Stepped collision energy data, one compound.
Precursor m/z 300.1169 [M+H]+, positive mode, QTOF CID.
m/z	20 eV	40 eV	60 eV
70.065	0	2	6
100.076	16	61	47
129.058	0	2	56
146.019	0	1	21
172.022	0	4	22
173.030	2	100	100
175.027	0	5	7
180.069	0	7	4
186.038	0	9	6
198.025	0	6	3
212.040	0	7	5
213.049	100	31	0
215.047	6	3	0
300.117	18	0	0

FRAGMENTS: 213.049 C12H9N2S+, 100.076 C5H10NO+
FORMULA: C16H17N3OS
SMILES: c1ccc2c(-c3csc(CN4CCOCC4)n3)c[nH]c2c1
NAME: 3-{2-[(morpholin-4-yl)methyl]-1,3-thiazol-4-yl}-1H-indole
